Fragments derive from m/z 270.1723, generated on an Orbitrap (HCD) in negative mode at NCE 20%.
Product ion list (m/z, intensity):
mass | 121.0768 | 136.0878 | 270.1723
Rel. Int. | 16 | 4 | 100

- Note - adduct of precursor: [M-H]-
- Which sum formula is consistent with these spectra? C15H21N5
- Major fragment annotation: 136.0878 C7H10N3-, 121.0768 C7H9N2-
- SMILES: CCc1cc(N2CCC(c3ncc[nH]3)CC2)nc(C)n1
- Exam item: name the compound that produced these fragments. 4-ethyl-6-[4-(1H-imidazol-2-yl)piperidin-1-yl]-2-methylpyrimidine
